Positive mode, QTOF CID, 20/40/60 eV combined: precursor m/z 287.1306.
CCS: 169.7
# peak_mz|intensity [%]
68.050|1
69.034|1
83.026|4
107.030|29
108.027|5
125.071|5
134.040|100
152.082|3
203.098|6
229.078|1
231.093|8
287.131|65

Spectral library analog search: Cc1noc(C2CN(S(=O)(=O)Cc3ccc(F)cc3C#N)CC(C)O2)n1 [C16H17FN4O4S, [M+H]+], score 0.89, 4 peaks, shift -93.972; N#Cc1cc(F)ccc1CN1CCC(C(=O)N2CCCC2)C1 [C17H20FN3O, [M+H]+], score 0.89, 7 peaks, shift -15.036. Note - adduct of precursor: [M+H]+. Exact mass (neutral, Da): 286.1230. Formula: C15H15FN4O. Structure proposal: Cc1noc(C2CCN(Cc3cc(C#N)ccc3F)C2)n1.
